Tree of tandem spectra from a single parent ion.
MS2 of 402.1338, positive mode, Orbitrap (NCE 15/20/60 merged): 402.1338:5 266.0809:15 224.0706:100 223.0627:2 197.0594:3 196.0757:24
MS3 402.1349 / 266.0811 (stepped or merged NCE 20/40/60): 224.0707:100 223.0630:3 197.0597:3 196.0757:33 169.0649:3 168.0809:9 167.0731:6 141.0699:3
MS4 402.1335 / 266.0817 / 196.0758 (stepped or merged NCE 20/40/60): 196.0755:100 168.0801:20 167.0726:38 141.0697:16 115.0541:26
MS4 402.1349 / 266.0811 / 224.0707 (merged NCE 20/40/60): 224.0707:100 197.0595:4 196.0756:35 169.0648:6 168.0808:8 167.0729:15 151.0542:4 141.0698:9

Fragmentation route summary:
C24H20NO5+, minus C8H8O2 gives C16H12NO3+, minus C3H2O2 gives C13H10NO+
C24H20NO5+, minus C8H8O2 gives C16H12NO3+, minus C2H2O gives C14H10NO2+
1. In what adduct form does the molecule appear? [M+H]+
2. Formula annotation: C24H19NO5
3. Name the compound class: Benzenoids / Phenol esters
4. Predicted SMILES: CC(=O)Oc1ccc(C2(c3ccc(OC(C)=O)cc3)C(=O)Nc3ccccc32)cc1
5. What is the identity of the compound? Oxyphenisatin acetate
